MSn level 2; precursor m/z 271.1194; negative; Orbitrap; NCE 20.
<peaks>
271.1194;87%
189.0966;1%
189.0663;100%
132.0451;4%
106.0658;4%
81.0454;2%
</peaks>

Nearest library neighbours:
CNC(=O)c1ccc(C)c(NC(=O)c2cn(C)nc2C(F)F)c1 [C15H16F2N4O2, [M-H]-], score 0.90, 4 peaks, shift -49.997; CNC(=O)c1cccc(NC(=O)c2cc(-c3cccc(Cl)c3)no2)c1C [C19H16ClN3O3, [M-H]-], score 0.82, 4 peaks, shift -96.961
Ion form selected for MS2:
[M-H]-
Neutral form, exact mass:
272.1273
What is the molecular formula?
C14H16N4O2
Which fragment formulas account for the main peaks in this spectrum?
189.0663 C10H9N2O2-; 132.0451 C8H6NO-; 106.0658 C7H8N-
Top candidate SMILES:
CNC(=O)c1ccc(C)c(NC(=O)c2ccnn2C)c1
